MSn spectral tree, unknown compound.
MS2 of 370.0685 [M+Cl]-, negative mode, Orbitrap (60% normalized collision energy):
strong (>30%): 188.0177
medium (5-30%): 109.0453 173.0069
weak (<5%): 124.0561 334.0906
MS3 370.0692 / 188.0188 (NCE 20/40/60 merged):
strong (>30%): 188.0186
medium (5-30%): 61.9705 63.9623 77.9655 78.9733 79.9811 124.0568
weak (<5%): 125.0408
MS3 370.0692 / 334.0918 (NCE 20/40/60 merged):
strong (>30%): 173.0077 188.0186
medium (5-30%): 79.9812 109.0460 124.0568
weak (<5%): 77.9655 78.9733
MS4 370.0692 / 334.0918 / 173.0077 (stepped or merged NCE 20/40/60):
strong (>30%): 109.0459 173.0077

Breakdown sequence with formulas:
C17H18ClFNO3S-, minus C10H11ClO gives C7H7FNO2S-
C17H18ClFNO3S-, minus ClH gives C17H17FNO3S-, minus C10H11NO gives C7H6FO2S-
Formula: C17H18FNO3S
Smiles: Cc1cc(F)ccc1S(=O)(=O)NCC1(O)Cc2ccccc2C1
